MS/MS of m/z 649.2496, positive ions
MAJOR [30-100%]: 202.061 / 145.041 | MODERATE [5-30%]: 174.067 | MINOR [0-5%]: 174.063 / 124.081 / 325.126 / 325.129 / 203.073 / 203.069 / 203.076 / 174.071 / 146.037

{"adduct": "[2M+H]+", "neutral_mass": "324.1222", "formula": "C17H16N4O3", "smiles": "COc1cccc(NC(=O)CNC(=O)c2ccc3[nH]ncc3c2)c1", "name": "2-[(1H-indazol-5-yl)formamido]-N-(3-methoxyphenyl)acetamide", "instrument": "Bruker timsTOF Pro 2", "collision_energy": "40 eV"}
